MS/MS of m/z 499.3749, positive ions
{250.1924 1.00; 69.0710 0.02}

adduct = [2M+H]+
neutral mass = 249.1841
formula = C14H23N3O
smiles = Cc1n[nH]c(C)c1NC(=O)C1CC(C)CC(C)C1
name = N-(3,5-dimethyl-1H-pyrazol-4-yl)-3,5-dimethylcyclohexane-1-carboxamide
instrument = Bruker timsTOF Pro 2
collision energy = stepped 20/40/60 eV
ccs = 242.4
